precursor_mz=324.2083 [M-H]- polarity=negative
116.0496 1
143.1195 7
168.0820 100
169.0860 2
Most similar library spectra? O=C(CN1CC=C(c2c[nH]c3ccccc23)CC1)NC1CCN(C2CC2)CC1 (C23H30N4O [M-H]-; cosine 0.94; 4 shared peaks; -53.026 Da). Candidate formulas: C20H27N3O (+0.5 ppm), C19H32ClNO (-5.1 ppm), C12H28FN5O4 (+9.4 ppm); 17 CHNOPSFCl formulas within 10 ppm. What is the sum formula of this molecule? C20H27N3O. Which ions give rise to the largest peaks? 168.0820 C12H10N-; 143.1195 C7H15N2O-. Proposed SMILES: CC(C)CNC(=O)C(C)N1CC=C(c2c[nH]c3ccccc23)CC1. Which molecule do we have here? 2-[4-(1H-indol-3-yl)-1,2,3,6-tetrahydropyridin-1-yl]-N-(2-methylpropyl)propanamide. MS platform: Bruker timsTOF Pro 2. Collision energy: 40 eV. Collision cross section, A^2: 190.0.
